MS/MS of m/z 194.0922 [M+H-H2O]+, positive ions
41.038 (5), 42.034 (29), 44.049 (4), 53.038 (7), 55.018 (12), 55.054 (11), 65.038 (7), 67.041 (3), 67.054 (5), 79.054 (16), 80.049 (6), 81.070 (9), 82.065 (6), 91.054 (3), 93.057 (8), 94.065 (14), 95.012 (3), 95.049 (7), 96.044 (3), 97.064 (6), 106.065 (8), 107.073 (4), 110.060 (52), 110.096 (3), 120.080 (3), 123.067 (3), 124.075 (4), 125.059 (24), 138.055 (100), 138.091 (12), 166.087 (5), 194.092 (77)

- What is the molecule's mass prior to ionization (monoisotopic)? 211.0957
- Possible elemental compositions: C7H15F2N3S (+0.1 ppm), C9H13N3O3 (-1.0 ppm)
- Deduce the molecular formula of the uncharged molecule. C9H13N3O3
- Assigned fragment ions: 79.054 C6H7+; 55.054 C4H7+; 55.018 C3H3O+
- Structure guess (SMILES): Cn1cc(C2OCCCC2C(=O)O)nn1
- Instrument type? Orbitrap ID-X
- Energy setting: NCE 20/30/60 merged
